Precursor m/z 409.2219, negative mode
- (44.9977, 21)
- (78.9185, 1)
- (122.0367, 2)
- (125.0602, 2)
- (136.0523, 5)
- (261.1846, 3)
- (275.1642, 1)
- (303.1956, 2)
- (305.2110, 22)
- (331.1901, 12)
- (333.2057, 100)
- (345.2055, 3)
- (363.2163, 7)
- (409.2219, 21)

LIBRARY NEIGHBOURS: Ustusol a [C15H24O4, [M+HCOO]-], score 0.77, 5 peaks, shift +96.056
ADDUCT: [M+HCOO]-
FORMULA: C21H32O5
PRECURSOR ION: C22H33O7-
FRAGMENTS: 333.2057 C20H29O4-, 331.1901 C20H27O4-, 305.2110 C19H29O3-
CLASS: Lipids and lipid-like molecules > Steroids and steroid derivatives > Hydroxysteroids
SMILES: CC12CCC(O)CC1CCC1C2C(=O)CC2(C)C1CCC2(O)C(=O)CO
NAME: Tetrahydrocortisone
INSTRUMENT: Orbitrap ID-X
COLLISION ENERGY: merged NCE 20/30/60
